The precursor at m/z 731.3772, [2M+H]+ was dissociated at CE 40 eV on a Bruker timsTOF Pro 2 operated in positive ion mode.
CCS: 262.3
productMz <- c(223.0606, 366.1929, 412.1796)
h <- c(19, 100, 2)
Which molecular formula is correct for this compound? C19H27NO6. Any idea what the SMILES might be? CCOc1cc(C(=O)N2CCOCC2CC(C)C)ccc1OCC(=O)O.
